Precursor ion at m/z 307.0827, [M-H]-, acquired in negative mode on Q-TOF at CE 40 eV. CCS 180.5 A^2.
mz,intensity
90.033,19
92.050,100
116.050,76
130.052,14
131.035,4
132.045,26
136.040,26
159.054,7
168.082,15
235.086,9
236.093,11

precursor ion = C16H11N4O3-
fragments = 136.040 C7H6NO2-, 132.045 C8H6NO-, 92.050 C6H6N-, 90.033 C6H4N-
formula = C16H12N4O3
rdbe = 13
groups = carboxylic acid, amide, benzene ring
smiles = c1(NC(=O)c2cn(-c3ccccc3)nn2)cccc(C(=O)O)c1
